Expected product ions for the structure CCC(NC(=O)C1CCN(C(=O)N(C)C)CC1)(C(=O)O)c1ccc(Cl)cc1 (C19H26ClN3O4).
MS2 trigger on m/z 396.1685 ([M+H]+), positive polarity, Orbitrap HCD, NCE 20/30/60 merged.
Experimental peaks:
s, over 30%: 168.0573
m, 5 to 30%: 67.0539; 72.0441; 84.0805; 112.0754; 141.0100; 183.1128; 323.1158
